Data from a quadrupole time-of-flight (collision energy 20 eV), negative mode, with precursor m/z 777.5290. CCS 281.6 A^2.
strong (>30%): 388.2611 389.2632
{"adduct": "[2M-H]-", "neutral_mass": "389.2678", "formula": "C22H35N3O3", "precursor_ion": "C44H69N6O6-", "fragments": "388.2611 C22H34N3O3-", "rdbe": "7", "name": "2-[(1-{[2,2-dimethyl-1-(2-methylphenyl)propyl]carbamoyl}azepan-4-yl)(methyl)amino]acetic acid", "smiles": "Cc1ccccc1C(NC(=O)N1CCCC(N(C)CC(=O)O)CC1)C(C)(C)C"}
